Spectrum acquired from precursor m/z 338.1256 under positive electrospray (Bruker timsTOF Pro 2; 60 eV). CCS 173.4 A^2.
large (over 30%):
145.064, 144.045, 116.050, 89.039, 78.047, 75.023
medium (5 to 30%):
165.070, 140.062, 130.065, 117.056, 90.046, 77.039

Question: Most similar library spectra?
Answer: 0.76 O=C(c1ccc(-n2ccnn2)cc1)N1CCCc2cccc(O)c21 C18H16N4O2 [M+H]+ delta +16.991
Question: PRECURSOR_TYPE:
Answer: [M+H]+
Question: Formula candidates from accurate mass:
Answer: C17H15N5O3 (+2.5 ppm), C11H23ClF3N3OS (-5.7 ppm), C11H20ClN5O5 (+9.0 ppm), C9H22ClF2N5O2S (+9.6 ppm); 59 CHNOPSFCl formulas within 10 ppm
Question: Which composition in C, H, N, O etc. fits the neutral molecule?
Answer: C17H15N5O3
Question: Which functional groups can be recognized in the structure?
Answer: amide, nitro, benzene ring
Question: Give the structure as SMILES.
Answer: CN(Cc1ccc([N+](=O)[O-])cc1)C(=O)c1cccc(-n2ccnn2)c1
